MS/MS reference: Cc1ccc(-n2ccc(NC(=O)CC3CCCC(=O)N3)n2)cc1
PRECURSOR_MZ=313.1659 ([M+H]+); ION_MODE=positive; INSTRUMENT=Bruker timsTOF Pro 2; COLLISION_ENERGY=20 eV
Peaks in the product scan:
mz 216.114 abund 1000 "C12H14N3O+"
mz 174.103 abund 972 "C10H12N3+"
mz 313.166 abund 429 "C17H21N4O2+"
mz 98.060 abund 147 "C5H8NO+"
mz 198.103 abund 128 "C12H12N3+"
mz 140.071 abund 79 "C7H10NO2+"
mz 295.156 abund 39 "C17H19N4O+"
Ion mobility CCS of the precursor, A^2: 175.6
